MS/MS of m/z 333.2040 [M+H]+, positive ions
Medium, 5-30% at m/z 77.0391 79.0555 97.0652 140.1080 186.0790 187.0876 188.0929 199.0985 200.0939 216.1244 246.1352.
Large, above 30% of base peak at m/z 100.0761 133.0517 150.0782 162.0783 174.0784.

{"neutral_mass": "332.1961", "candidate_formulas": "C16H24N6O2 (+2.0 ppm), C15H28F4O3 (-2.2 ppm), C13H28ClF3N4 (+3.8 ppm), C18H30F2OS (-5.5 ppm), C17H29FO5 (-9.6 ppm); 27 CHNOPSFCl formulas within 10 ppm", "formula": "C16H24N6O2", "diagnostic_ions": "100.0761 = methylene-morpholinium", "smiles": "Cn1ncc2c(NCC(C3CCOC3)N3CCOCC3)ncnc21", "instrument": "Bruker timsTOF Pro 2", "collision_energy": "60 eV", "ccs": "176.7"}
